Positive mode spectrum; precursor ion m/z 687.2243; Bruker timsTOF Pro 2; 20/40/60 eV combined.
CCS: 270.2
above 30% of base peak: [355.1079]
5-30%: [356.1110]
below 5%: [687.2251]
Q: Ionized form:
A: [2M+Na]+
Q: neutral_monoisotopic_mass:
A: 332.1172
Q: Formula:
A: C17H17FN2O4
